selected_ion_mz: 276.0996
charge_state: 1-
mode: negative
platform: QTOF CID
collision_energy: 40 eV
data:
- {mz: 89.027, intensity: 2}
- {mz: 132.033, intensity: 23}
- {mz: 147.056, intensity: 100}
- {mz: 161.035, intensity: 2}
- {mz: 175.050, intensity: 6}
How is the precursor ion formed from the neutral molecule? [M-H]-. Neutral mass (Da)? 277.1063. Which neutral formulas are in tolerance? C13H21ClFNS (+0.5 ppm), C13H15N3O4 (+2.2 ppm), C16H14F3N (-3.5 ppm); 22 CHNOPSFCl formulas within 10 ppm. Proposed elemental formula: C13H15N3O4. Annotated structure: CCC(NC(=O)c1ccc2[nH]c(=O)n(C)c2c1)C(=O)O.
